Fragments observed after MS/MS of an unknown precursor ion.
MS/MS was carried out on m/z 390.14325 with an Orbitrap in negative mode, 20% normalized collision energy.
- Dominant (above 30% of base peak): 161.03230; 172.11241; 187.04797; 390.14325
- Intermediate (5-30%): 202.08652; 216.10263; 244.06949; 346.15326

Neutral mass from [M-H]-: 390.14325 + 1.0073 = 391.1505 Da.
formula_candidates=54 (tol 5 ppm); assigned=C20H20F3N3O2; error=-0.6 ppm; rdbe=11
Assign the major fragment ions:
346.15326 C19H19F3N3-, loss of CO2
216.10263 C13H14NO2-, loss of C7H5F3N2
202.08652 C12H12NO2-, loss of C8H7F3N2
187.04797 C8H6F3N2-, loss of C12H13NO2
172.11241 C12H14N-, loss of C8H5F3N2O2
161.03230 C6H4F3N2-, loss of C14H15NO2
Structural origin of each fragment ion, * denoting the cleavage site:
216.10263 *CN(CC(*)=O)C(=O)C(CC)c1ccccc1
202.08652 *C(=O)CN(*)C(=O)C(CC)c1ccccc1
187.04797 *CCN(*)c1ccnc(C(F)(F)F)c1
161.03230 *N(*)c1ccnc(C(F)(F)F)c1
Identified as 4-(2-Phenylbutanoyl)-1-[2-(trifluoromethyl)pyridin-4-yl]piperazin-2-one (C20H20F3N3O2); SMILES: CCC(C(=O)N1CCN(c2ccnc(C(F)(F)F)c2)C(=O)C1)c1ccccc1
A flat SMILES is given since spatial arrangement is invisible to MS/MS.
